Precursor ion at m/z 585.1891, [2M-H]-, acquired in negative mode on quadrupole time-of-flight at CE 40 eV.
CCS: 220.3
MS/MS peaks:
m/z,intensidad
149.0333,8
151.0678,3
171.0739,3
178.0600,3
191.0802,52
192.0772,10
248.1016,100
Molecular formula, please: C11H14F3N3O3
Any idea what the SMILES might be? CC(C(=O)O)C(=O)N(C)Cc1cn(C)nc1C(F)(F)F
